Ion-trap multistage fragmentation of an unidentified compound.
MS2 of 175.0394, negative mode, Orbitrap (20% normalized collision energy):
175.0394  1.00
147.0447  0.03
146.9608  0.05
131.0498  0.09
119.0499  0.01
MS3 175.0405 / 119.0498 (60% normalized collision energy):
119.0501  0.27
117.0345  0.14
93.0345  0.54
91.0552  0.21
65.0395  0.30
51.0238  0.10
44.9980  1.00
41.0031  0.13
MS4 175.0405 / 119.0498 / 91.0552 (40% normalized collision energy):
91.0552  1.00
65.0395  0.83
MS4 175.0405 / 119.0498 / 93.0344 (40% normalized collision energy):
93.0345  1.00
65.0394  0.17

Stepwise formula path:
C10H7O3-, minus C2O2 gives C8H7O-, minus CO gives C7H7-
C10H7O3-, minus C2O2 gives C8H7O-, minus C2H2 gives C6H5O-
Precursor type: [M-H]-
Q: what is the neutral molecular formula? C10H8O3
Which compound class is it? Phenylpropanoids and polyketides > Coumarins and derivatives > Hydroxycoumarins
Which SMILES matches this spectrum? Cc1cc(=O)oc2ccc(O)cc12
Proposed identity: 6-Hydroxy-4-methylcoumarin
